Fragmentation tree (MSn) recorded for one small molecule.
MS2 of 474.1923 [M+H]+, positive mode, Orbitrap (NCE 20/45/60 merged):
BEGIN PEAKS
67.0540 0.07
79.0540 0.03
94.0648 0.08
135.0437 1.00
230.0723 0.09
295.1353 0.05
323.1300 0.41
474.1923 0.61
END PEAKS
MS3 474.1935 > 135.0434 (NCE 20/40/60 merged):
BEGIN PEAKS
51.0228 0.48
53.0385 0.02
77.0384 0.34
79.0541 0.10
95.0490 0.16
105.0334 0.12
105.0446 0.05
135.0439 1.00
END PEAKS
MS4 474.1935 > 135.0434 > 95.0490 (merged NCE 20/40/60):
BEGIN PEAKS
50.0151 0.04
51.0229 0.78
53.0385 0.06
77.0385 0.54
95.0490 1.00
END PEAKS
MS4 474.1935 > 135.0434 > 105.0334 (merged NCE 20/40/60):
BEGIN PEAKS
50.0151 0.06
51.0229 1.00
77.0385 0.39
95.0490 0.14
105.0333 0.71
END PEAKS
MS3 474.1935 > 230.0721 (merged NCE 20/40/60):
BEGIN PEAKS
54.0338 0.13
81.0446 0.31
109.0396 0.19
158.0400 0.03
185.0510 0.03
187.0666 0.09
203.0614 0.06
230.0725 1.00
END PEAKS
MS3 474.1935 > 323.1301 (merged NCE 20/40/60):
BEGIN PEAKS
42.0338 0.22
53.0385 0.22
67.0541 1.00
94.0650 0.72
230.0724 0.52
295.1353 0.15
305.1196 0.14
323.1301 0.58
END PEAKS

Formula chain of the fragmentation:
C26H25FN5O3+ -(C18H18FN5O)-> C8H7O2+ -(C2O)-> C6H7O+
C26H25FN5O3+ -(C18H18FN5O)-> C8H7O2+ -(CH2O)-> C7H5O+
C26H25FN5O3+ -(C8H9NO2)-> C18H16FN4O+
Q: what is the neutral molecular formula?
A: C26H24FN5O3
Q: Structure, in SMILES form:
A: O=C(NCc1ccc2c(c1)OCO2)C1CCCN(c2nccn3nc(-c4ccc(F)cc4)cc23)C1
Q: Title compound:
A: N-[(2H-1,3-BENZODIOXOL-5-YL)METHYL]-1-[2-(4-FLUOROPHENYL)PYRAZOLO[1,5-A]PYRAZIN-4-YL]PIPERIDINE-3-CARBOXAMIDE
